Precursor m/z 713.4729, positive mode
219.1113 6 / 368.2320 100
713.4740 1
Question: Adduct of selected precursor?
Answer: [2M+Na]+
Question: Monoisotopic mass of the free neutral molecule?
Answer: 345.2416
Question: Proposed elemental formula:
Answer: C20H31N3O2
Question: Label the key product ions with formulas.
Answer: 368.2320 C20H31N3NaO2+; 219.1113 C10H16N2NaO2+
Question: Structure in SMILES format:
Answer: CCc1ccc(CN(C)C(=O)NCCC(=O)N2CCCCCC2)cc1
Question: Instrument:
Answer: Bruker timsTOF Pro 2
Question: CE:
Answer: 20/40/60 eV combined
Question: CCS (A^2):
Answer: 271.6
